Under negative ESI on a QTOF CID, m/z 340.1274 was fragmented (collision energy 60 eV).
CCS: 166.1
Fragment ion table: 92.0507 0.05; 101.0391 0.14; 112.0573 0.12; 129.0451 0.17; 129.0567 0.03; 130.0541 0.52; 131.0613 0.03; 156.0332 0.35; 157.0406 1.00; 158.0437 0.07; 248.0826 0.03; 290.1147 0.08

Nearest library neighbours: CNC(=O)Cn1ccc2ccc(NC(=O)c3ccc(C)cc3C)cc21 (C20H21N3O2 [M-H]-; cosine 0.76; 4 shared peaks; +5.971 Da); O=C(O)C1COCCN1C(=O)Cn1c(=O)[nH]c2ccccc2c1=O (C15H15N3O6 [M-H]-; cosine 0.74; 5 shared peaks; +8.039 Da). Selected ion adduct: [M-H]-. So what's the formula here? C16H18F3N3O2. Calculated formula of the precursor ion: C16H17F3N3O2-. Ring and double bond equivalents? 8. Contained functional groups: amide; alcohol; benzene ring; piperidine; pyrazole; trifluoromethyl. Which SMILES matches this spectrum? O=C(Cc1ccc2[nH]ncc2c1)N1CCC(CO)(C(F)(F)F)CC1.
